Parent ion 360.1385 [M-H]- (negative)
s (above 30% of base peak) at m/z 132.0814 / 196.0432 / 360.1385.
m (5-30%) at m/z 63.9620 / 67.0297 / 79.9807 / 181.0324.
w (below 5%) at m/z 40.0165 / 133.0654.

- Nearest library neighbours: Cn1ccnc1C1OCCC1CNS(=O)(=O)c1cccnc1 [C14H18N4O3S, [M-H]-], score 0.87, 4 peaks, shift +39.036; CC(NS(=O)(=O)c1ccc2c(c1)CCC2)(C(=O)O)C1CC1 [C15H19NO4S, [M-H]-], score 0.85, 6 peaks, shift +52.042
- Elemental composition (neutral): C18H23N3O3S
- Assign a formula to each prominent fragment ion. 196.0432 C9H10NO2S-; 181.0324 C9H9O2S-; 132.0814 C9H10N-
- Structure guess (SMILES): O=S(=O)(NC1CC(Cn2cccn2)CC1O)c1cccc(C2CC2)c1
- Instrument: Orbitrap ID-X
- Collision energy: merged NCE 20/45/60
